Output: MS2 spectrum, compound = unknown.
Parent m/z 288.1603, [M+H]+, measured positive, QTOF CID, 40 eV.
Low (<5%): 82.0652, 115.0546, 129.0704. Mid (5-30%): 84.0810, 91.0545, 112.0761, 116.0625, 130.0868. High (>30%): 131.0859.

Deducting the [M+H]+ adduct from the precursor gives 288.1603 - 1.0073 = 287.1530 Da.
Against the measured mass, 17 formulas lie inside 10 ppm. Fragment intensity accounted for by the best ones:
C10H21N7OS +0.7 ppm, 91%
C17H21NO3 +3.1 ppm, 100%
C11H22N5O2P +6.7 ppm, 97%
C10H18FN7O2 +8.4 ppm, 97%
Most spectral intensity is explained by C17H21NO3; it sits at +3.1 ppm with RDBE 8.
Explaining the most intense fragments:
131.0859 C10H11+, loss of C7H11NO3
130.0868 C6H12NO2+, loss of C11H10O
129.0704 C10H9+, loss of C7H13NO3
116.0625 C9H8+, loss of C8H14NO3
112.0761 C6H10NO+, loss of C11H12O2
91.0545 C7H7+, loss of C10H15NO3; benzyl/tropylium
84.0810 C5H10N+, loss of C12H12O3
Substructures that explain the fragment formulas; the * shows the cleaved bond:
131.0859 *Cc1ccc2c(c1)CCC2
130.0868 *N1CCC(C)(C(=O)O)C1
129.0704 *Cc1ccc2c(c1)CCC2
116.0625 *c1ccc2c(c1)CCC2
Hit: 1-[2-(2,3-dihydro-1H-inden-5-yl)acetyl]-3-methylpyrrolidine-3-carboxylic acid, C17H21NO3, CC1(C(=O)O)CCN(C(=O)Cc2ccc3c(c2)CCC3)C1
